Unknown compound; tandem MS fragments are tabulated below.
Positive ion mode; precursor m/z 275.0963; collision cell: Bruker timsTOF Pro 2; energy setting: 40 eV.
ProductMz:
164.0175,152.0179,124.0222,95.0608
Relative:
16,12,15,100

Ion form [M+H]+; neutral M computed as 275.0963 - 1.0073 = 274.0890.
31 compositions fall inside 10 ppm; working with C13H14N4OS (+0.7 ppm; RDBE 9).
Going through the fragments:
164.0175 C8H6NOS+, loss of C5H9N3
152.0179 C7H6NOS+, loss of C6H9N3
124.0222 C6H6NS+, loss of C7H9N3O
95.0608 C5H7N2+, loss of C8H8N2OS
Bond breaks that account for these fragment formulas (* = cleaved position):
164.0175 *Cc1cnc(-c2ccco2)s1
152.0179 *c1cnc(-c2ccco2)s1
95.0608 *Cc1cnn(C)c1
The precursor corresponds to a C13H14N4OS species with structure Cn1cc(CNCc2cnc(-c3ccco3)s2)cn1.
